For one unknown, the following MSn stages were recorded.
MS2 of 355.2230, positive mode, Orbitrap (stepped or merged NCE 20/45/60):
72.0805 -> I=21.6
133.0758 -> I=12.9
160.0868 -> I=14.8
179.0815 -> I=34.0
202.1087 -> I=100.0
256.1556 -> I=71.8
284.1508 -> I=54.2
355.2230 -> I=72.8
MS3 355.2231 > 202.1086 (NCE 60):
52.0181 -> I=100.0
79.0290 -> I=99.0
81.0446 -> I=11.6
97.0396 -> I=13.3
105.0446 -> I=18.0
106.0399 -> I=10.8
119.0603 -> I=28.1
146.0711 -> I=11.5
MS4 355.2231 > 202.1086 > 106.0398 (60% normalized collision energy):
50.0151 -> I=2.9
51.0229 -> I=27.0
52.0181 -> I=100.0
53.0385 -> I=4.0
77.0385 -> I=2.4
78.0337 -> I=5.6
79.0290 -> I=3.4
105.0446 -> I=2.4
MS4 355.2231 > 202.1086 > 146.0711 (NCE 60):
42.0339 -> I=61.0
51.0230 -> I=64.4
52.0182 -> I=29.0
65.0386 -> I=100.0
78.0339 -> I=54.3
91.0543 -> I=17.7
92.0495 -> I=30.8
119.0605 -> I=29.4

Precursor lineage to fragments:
C19H27N6O+ -(C9H15NO)-> C10H12N5+ -(C5H8N2)-> C5H4N3+
C19H27N6O+ -(C9H15NO)-> C10H12N5+ -(C2H4N2)-> C8H8N3+
Question: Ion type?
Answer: [M+H]+
Question: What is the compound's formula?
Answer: C19H26N6O
Question: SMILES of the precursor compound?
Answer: Cc1cc(C)n(-c2cncc(N3CCC(C(=O)N4CCCC4)CC3)n2)n1
